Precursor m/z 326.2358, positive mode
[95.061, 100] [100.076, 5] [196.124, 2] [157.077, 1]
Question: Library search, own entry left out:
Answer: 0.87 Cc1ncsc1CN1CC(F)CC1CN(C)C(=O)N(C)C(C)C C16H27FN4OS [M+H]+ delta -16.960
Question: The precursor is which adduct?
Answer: [M+H]+
Question: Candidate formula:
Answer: C16H28FN5O
Question: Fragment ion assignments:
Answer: 100.076 C5H10NO+; 95.061 C5H7N2+
Question: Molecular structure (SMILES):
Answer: CC(C)N(C)C(=O)N(C)CC1CC(F)CN1Cc1ccnn1C
Question: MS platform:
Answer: Bruker timsTOF Pro 2
Question: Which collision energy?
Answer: 40 eV
Question: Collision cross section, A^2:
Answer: 173.1
